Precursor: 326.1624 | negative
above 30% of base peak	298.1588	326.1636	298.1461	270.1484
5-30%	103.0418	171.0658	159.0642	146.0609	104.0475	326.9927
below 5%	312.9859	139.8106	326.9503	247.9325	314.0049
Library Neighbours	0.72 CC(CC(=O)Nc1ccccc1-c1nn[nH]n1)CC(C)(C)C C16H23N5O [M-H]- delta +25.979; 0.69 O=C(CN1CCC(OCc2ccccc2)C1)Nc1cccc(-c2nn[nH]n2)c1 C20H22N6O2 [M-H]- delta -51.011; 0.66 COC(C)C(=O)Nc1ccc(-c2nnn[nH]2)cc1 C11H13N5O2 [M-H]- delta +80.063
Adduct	[M-H]-
Neutral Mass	327.1695
Formula	C17H21N5O2
Fragments	298.1461 C16H18N4O2-, 146.0609 C9H8NO-, 103.0418 C7H5N-
Smiles	O=C(CC1CCC2(CCC2)CO1)Nc1cccc(-c2nnn[nH]2)c1
Instrument	Bruker timsTOF Pro 2
Collision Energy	20/40/60 eV combined
Ccs	203.8
